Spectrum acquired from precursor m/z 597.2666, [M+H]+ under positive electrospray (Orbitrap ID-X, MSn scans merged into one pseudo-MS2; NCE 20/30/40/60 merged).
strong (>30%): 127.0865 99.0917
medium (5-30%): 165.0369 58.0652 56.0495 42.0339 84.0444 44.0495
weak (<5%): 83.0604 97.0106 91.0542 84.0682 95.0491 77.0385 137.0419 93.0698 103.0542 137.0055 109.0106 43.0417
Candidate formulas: C27H36ClF3N8O2 (-1.4 ppm), C33H41F5S2 (+3.9 ppm), C33H36N6O3S (+4.0 ppm); 284 CHNOPSFCl formulas within 5 ppm. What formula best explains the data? C33H36N6O3S. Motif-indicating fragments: 91.0542 = benzyl/tropylium. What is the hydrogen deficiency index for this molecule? 19. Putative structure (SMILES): Cc1c(NC(=O)c2cc3c(s2)CCCC3)cccc1-c1cn(C)c(=O)c(Nc2ccc(C3C(=O)N(C)CCN3C)cc2)n1.
